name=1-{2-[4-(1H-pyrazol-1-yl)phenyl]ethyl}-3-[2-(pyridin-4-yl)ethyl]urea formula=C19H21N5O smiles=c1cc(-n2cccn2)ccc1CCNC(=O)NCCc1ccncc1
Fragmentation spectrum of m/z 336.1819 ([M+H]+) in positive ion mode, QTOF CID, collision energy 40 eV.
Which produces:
Product m/z|RelativeIntensity|annotation
214.098|11|C12H12N3O+
171.092|7|C11H11N2+
106.065|100|C7H8N+
77.039|2|C6H5+
CCS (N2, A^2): 170.2
